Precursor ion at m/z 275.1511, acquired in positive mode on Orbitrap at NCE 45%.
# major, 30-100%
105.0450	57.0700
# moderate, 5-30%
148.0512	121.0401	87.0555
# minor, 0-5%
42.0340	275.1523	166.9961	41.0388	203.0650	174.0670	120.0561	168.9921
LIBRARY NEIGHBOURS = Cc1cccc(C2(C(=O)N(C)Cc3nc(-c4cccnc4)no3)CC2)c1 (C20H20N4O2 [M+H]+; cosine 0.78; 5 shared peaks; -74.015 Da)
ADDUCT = [M+H]+
CANDIDATE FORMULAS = C9H21F3N4S (-0.3 ppm), C12H23N2O3P (-2.9 ppm), C14H18N4O2 (+3.1 ppm), C13H23ClN2O2 (-3.6 ppm), C14H26OS2 (+4.8 ppm); 7 CHNOPSFCl formulas within 5 ppm
FORMULA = C14H18N4O2
FRAGMENTS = 148.0512 C7H6N3O+, 57.0700 C4H9+, 42.0340 C2H4N+
SMILES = CC(NC(=O)C(C)(C)C)c1nc(-c2ccncc2)no1
